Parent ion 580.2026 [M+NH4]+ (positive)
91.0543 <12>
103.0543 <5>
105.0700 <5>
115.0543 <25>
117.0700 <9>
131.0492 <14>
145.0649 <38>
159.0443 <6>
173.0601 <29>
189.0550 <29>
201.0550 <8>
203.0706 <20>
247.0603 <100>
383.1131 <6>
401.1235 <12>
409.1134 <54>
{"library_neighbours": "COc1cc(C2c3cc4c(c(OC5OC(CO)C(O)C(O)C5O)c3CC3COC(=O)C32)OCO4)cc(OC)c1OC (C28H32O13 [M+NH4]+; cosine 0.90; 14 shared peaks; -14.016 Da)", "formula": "C27H30O13", "precursor_ion": "C27H34NO13+", "diagnostic_ions": "91.0543 = benzyl/tropylium", "np_class": "Shikimates and Phenylpropanoids; Lignans", "groups": "lactone, phenol, alcohol, methoxy, glycoside, benzene ring", "name": "alpha-peltatin-beta-D-glucoside", "smiles": "COc1cc(C2c3cc4c(c(OC5OC(CO)C(O)C(O)C5O)c3CC3COC(=O)C32)OCO4)cc(OC)c1O", "main_family": "Berberidaceae", "instrument": "Orbitrap ID-X, MSn scans merged into one pseudo-MS2", "collision_energy": "merged NCE 15/20/40/60"}
